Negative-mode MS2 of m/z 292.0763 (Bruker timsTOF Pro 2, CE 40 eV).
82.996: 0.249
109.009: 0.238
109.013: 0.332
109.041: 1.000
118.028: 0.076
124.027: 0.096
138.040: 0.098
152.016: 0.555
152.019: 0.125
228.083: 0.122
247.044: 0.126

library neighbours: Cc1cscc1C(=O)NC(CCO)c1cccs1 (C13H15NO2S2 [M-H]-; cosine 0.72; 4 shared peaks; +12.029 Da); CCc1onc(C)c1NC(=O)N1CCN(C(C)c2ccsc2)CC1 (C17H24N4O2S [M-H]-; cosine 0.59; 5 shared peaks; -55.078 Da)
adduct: [M-H]-
candidate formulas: C13H15N3O3S (+0.6 ppm), C10H13F2N3O5 (+4.3 ppm), C11H20NO4PS (-5.1 ppm), C13H12FN3O4 (+8.2 ppm); 44 CHNOPSFCl formulas within 10 ppm
formula: C13H15N3O3S
smiles: Cn1nc(C(=O)NC(CCO)c2cccs2)ccc1=O
